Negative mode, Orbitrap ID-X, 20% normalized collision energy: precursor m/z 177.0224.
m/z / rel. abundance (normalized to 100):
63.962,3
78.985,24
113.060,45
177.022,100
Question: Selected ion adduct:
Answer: [M-H]-
Question: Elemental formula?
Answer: C6H10O4S
Question: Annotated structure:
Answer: O=C(O)C1CCS(=O)(=O)CC1
